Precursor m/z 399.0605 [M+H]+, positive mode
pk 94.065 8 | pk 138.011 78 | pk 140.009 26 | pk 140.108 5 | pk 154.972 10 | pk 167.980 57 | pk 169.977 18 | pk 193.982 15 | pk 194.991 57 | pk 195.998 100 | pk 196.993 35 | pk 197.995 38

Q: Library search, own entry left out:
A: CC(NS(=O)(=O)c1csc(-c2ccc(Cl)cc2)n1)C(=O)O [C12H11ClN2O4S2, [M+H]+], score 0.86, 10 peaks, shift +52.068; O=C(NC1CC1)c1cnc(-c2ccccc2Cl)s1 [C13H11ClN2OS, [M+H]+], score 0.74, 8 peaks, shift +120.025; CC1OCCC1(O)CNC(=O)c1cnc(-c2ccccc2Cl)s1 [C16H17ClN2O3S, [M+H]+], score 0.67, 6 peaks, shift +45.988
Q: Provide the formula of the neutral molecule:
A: C17H19ClN2O3S2
Q: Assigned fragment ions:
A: 195.998 C9H7ClNS+, 193.982 C9H5ClNS+, 94.065 C6H8N+
Q: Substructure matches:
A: sulfonamide, benzene ring, pyrrolidine, thiazole, aryl chloride
Q: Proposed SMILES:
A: O=S(=O)(c1csc(-c2ccc(Cl)cc2)n1)N1CCC2(CCOCC2)C1
Q: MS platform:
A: Bruker timsTOF Pro 2
Q: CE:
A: 60 eV
Q: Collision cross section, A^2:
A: 196.0
